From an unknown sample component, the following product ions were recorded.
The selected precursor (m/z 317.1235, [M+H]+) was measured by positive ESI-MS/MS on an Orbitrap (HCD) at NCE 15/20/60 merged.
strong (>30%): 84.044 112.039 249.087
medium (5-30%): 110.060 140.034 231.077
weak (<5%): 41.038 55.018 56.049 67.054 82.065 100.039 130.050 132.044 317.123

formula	C15H16N4O4
smiles	O=C(CN1C(=O)CCC1=O)NCC(c1ccco1)n1cccn1
